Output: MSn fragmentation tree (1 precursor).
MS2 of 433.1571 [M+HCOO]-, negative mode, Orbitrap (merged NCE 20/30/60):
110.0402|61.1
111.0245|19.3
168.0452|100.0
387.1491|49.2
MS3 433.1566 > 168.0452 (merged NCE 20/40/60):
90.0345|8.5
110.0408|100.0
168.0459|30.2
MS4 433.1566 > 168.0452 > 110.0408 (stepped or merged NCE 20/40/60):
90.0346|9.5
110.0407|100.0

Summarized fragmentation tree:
C25H22FN2O4- -(C14H16FNO3)-> C11H6NO-
Q: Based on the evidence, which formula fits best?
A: C24H21FN2O2
Q: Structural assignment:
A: c1cccc2c(C(CNC(=O)COc3ccc(F)cc3)c3ccccc3)c[nH]c12
